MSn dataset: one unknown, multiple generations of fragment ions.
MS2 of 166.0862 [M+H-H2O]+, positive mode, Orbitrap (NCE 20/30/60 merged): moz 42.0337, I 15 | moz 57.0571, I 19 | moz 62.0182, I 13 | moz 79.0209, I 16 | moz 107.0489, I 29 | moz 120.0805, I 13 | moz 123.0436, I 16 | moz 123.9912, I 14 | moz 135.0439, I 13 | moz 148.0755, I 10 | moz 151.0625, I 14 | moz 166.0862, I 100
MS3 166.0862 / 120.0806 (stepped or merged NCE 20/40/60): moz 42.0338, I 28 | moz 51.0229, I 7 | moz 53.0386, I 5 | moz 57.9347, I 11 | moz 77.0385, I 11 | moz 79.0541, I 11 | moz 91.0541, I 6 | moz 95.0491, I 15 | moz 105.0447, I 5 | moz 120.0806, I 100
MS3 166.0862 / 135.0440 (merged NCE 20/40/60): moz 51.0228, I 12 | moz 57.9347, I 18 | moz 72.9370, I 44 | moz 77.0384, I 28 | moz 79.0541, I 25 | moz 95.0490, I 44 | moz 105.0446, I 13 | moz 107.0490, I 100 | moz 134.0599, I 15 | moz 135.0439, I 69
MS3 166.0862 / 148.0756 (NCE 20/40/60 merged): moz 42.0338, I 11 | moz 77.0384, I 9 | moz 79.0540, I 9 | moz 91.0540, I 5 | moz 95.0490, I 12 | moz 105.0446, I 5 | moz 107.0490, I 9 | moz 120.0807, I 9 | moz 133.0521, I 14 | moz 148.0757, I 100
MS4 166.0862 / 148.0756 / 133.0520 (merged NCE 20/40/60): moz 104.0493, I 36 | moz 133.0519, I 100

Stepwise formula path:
C9H12NO2+, minus CH2O2 gives C8H10N+
C9H12NO2+, minus CH5N gives C8H7O2+
C9H12NO2+, minus H2O gives C9H10NO+, minus CH3 gives C8H7NO+
Q: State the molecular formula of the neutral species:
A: C9H13NO3
Q: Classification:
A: Benzenoids / Phenols
Q: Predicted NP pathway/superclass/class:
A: Alkaloids > Tyrosine alkaloids > Phenylethylamines
Q: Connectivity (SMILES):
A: CNCC(O)c1ccc(O)c(O)c1
Q: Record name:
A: DL-Adrenaline
Q: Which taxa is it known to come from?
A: Vicia faba, Homo sapiens, Hemidesmus indicus
